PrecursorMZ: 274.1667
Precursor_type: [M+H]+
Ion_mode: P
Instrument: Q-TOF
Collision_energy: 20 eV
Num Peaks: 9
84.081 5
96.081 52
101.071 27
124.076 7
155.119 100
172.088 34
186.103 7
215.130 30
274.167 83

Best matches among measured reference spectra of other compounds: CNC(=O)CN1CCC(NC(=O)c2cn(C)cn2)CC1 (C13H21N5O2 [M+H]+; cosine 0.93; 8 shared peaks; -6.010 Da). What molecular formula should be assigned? C14H19N5O. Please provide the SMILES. CNC(=O)CN1CCC(Nc2ccc(C#N)cn2)CC1.
